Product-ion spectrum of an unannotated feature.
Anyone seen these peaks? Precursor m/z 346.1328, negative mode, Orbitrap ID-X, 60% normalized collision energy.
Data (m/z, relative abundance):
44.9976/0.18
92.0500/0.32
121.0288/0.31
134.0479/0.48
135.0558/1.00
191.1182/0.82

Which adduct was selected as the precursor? [M+Cl]-. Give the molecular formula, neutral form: C18H21N3O2. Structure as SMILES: CC(C)(C)N(NC(=O)Nc1ccccc1)C(=O)c1ccccc1.
